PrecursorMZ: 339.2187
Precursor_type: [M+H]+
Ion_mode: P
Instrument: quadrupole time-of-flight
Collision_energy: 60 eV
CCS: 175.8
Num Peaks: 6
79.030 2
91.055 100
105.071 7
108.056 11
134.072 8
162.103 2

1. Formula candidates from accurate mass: C17H35FOS2 (+0.3 ppm), C20H26N4O (+2.3 ppm), C18H31N2O2P (-2.6 ppm), C18H36Cl2O (-8.6 ppm); 24 CHNOPSFCl formulas within 10 ppm
2. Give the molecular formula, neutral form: C20H26N4O
3. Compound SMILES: CC(C)(Cc1ccccc1)C(=O)NC1CCN(c2ncccn2)CC1
